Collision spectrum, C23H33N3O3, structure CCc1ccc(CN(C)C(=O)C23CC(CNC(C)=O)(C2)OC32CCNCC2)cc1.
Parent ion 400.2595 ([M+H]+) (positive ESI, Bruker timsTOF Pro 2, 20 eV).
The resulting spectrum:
mz,intensity,formula
119.086,21,C9H11+
150.128,15,C10H16N+
162.128,29,C11H16N+
174.092,14,C11H12NO+
233.130,100,C13H17N2O2+
251.140,80,C13H19N2O3+
382.250,26,C23H32N3O2+
400.260,71,C23H34N3O3+
